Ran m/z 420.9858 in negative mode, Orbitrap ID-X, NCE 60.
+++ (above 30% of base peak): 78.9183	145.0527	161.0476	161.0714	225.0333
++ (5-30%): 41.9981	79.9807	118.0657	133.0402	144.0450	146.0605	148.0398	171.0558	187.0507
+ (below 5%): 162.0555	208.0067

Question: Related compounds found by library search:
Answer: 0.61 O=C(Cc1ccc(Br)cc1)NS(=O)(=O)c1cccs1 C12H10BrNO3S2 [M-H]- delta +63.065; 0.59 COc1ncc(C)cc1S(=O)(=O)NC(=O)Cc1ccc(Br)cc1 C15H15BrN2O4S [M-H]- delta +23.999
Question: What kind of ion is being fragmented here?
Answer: [M-H]-
Question: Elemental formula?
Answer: C17H15BrN2O4S
Question: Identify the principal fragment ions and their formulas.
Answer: 225.0333 C9H9N2O3S-; 145.0527 C9H7NO-; 78.9183 Br-
Question: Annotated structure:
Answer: O=C1CCc2cc(S(=O)(=O)NC(=O)Cc3ccc(Br)cc3)ccc2N1
